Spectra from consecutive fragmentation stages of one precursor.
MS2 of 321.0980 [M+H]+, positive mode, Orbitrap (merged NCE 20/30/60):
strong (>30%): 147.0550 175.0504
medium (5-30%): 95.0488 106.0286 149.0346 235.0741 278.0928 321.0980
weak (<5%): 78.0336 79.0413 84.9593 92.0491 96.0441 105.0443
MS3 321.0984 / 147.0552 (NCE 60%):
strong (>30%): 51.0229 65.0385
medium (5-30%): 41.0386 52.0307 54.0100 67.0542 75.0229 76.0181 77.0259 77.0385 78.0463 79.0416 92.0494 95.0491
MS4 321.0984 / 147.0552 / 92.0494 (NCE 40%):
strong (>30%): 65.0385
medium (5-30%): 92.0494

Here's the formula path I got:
C17H13N4O3+, minus C9H6N2O2 gives C8H7N2O+, minus C2HNO gives C6H6N+
Formula	C17H12N4O3
Smiles	COc1ccc(-c2noc(-c3cc(-c4cccnc4)on3)n2)cc1
